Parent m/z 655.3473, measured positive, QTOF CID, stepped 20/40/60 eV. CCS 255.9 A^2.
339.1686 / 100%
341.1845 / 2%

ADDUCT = [2M+Na]+
NEUTRAL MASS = 316.1787
FORMULA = C18H24N2O3
FRAGMENTS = 339.1686 C18H24N2NaO3+
